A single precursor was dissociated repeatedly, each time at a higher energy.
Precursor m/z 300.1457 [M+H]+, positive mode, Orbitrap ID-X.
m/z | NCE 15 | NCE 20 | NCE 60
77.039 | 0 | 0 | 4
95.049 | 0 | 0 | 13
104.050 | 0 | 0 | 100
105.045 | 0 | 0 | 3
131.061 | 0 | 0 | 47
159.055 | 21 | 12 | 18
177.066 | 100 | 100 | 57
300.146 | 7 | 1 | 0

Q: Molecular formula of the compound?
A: C15H17N5O2
Q: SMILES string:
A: CCc1noc(CN(C)C(=O)c2cc(C)cc3cn[nH]c23)n1
